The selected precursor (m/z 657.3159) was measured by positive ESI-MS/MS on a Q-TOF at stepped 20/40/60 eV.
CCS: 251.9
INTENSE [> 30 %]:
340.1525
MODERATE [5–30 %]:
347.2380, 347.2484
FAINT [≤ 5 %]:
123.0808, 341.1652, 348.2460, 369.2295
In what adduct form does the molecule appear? [2M+Na]+. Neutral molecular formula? C18H23NO4. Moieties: carboxylic acid; amide; benzene ring; morpholine. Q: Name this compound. 2-methyl-4-{6,7,8,9-tetrahydro-5H-benzo[7]annulene-1-carbonyl}morpholine-2-carboxylic acid. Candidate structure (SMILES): N1(C(=O)c2cccc3c2CCCCC3)CCOC(C)(C(=O)O)C1.
